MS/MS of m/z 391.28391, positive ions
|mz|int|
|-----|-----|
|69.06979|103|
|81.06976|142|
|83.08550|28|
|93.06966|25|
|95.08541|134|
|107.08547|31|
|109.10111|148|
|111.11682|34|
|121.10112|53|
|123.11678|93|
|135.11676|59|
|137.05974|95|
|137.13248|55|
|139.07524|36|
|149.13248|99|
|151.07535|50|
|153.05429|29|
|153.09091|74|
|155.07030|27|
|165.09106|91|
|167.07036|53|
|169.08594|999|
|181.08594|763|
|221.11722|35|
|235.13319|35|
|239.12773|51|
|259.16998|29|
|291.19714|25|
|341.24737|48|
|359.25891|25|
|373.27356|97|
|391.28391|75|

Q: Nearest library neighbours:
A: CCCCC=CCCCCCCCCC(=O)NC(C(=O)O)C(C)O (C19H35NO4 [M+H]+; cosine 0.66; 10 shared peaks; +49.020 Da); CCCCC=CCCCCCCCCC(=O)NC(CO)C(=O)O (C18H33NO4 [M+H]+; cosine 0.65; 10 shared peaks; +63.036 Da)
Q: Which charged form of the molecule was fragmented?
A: [M+H]+
Q: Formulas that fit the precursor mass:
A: C24H38O4 (-1.0 ppm), C17H38N6O2S (-2.7 ppm), C21H39FO5 (-3.9 ppm), C17H35F5N4 (-4.0 ppm); 11 CHNOPSFCl formulas within 5 ppm
Q: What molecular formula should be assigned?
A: C24H38O4
Q: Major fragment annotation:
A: 373.27356 C24H37O3+; 181.08594 C10H13O3+; 169.08594 C9H13O3+; 149.13248 C11H17+; 109.10111 C8H13+; 95.08541 C7H11+; 81.06976 C6H9+; 69.06979 C5H9+
Q: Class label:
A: Lipids and lipid-like molecules / Prenol lipids
Q: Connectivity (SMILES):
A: COC1=C(OC)C(O)C(CC=C(C)CCC=C(C)CCC=C(C)C)C(C)C1=O
Q: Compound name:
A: antroquinonol
Q: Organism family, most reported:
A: Polyporaceae
Q: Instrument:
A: Orbitrap ID-X
Q: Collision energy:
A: NCE 15
